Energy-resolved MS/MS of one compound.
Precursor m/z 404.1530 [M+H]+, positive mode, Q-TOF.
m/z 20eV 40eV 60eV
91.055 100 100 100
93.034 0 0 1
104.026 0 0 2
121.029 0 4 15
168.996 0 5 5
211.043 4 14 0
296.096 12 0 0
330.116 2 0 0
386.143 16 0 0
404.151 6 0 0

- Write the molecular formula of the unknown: C21H25NO5S
- Canonical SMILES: CC(CN(Cc1ccccc1)C(=O)c1ccc(S(=O)(=O)C(C)C)cc1)C(=O)O
